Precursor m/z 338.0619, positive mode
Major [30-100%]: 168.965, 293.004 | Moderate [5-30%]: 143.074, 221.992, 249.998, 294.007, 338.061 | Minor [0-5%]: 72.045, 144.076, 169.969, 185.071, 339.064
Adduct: [M+H]+
Formula: C13H16BrN5O
Neutral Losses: C2H7N (dimethylamine or ethylamine) to 293.004
Smiles: CN(C)C(=O)NCc1cn(Cc2ccc(Br)cc2)nn1
Instrument: Bruker timsTOF Pro 2
Collision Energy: 20 eV
Ccs: 174.3
